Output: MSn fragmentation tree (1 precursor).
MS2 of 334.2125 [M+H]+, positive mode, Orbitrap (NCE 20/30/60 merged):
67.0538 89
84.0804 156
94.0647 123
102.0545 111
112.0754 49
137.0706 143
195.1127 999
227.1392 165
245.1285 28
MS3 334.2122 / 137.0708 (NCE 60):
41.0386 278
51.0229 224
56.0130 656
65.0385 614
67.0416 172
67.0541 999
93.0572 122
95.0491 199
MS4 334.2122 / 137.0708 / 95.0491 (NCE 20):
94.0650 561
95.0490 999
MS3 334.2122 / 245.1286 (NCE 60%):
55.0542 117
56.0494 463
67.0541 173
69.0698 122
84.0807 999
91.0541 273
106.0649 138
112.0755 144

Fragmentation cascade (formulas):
C18H28N3O3+, minus C11H19NO2 gives C7H9N2O+, minus CH2N2 gives C6H7O+
C18H28N3O3+, minus C4H11NO gives C14H17N2O2+
FORMULA: C18H27N3O3
SMILES: COCC(C)NC(=O)C1CCCN(C(=O)Nc2cccc(C)c2)C1
